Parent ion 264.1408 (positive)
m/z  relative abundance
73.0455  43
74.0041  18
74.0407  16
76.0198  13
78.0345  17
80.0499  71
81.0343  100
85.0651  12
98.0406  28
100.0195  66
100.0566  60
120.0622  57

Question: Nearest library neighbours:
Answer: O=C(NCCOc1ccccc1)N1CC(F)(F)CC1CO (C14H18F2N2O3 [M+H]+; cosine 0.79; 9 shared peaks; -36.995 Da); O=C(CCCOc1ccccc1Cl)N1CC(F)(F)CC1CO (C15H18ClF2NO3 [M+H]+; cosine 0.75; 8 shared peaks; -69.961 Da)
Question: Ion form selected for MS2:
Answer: [M+H]+
Question: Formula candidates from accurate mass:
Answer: C12H19F2NO3 (+0.8 ppm), C15H18FNO2 (+5.2 ppm), C10H16F3N5 (-8.6 ppm), C18H17NO (+9.5 ppm); 8 CHNOPSFCl formulas within 10 ppm
Question: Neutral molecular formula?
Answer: C12H19F2NO3
Question: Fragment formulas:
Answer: 120.0622 C5H8F2N+, 100.0566 C5H7FN+, 100.0195 C4H3FNO+, 85.0651 C5H9O+, 80.0499 C5H6N+, 74.0407 C3H5FN+, 73.0455 C4H6F+
Question: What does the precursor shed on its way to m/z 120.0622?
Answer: C7H12O3
Question: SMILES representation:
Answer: COC1(CC(=O)N2CC(F)(F)CC2CO)CCC1
Question: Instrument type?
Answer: Bruker timsTOF Pro 2
Question: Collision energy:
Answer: 60 eV
Question: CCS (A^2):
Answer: 154.3
